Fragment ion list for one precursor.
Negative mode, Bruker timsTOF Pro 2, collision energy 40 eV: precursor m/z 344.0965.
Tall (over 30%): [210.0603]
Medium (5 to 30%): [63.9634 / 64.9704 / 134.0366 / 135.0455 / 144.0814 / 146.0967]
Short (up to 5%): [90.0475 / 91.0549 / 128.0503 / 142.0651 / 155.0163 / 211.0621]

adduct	[M-H]-
formula	C18H19NO4S
smiles	CC1CN(S(=O)(=O)Cc2cccc(C(=O)O)c2)Cc2ccccc21
name	3-{[(4-methyl-1,2,3,4-tetrahydroisoquinolin-2-yl)sulfonyl]methyl}benzoic acid
